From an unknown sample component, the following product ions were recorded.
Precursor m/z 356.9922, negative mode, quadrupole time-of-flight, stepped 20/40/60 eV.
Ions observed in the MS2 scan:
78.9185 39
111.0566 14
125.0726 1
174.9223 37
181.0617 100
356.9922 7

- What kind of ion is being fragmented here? [M-H]-
- MolecularFormula: C13H15BrN2O3S
- Best-matching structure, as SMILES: c1(Br)c(C)csc1C(=O)NC1CC(=O)N(C(C)C)C1=O
- Name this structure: 3-bromo-N-[2,5-dioxo-1-(propan-2-yl)pyrrolidin-3-yl]-4-methylthiophene-2-carboxamide
